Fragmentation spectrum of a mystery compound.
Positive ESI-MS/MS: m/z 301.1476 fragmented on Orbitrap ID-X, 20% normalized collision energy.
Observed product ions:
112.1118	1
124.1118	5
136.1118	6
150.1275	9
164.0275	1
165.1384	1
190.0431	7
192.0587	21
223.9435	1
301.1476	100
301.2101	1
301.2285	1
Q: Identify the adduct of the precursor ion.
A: [M+H]+
Q: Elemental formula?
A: C16H20N4S
Q: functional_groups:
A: tertiary amine, pyrrolidine, thiophene, pyrimidine
Q: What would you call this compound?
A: 3-{octahydrocyclopenta[c]pyrrol-2-yl}-1-{thieno[2,3-d]pyrimidin-4-yl}azetidine
Q: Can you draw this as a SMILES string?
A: s1ccc2c(N3CC(N4CC5CCCC5C4)C3)ncnc12
